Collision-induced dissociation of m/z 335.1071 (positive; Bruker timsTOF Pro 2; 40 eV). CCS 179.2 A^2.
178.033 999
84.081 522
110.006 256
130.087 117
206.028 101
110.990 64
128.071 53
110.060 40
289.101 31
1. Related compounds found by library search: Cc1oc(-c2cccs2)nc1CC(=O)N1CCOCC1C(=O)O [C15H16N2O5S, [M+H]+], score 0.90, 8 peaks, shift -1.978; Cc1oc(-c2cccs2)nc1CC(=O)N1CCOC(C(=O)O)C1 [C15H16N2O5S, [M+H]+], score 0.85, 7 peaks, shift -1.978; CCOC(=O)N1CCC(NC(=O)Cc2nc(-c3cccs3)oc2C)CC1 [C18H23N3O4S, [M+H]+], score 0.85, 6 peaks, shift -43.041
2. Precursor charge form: [M+H]+
3. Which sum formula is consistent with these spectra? C16H18N2O4S
4. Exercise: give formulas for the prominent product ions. 206.028 C10H8NO2S+; 178.033 C9H8NOS+; 130.087 C6H12NO2+; 128.071 C6H10NO2+; 84.081 C5H10N+
5. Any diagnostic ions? 84.081 = tetrahydropyridinium (piperidine type)
6. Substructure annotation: carboxylic acid, amide, piperidine, thiophene
7. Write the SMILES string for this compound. Cc1oc(-c2cccs2)nc1CC(=O)N1CCCCC1C(=O)O
